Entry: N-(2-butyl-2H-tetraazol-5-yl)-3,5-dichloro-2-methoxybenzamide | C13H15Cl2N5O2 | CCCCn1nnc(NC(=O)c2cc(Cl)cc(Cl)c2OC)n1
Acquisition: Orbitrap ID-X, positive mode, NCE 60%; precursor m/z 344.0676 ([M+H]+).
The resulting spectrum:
mz = 57.070; relInt = 38
mz = 129.010; relInt = 35
mz = 139.005; relInt = 76
mz = 146.976; relInt = 46
mz = 158.976; relInt = 25
mz = 172.967; relInt = 53
mz = 174.971; relInt = 42
mz = 187.943; relInt = 53
mz = 202.966; relInt = 999
mz = 205.953; relInt = 341
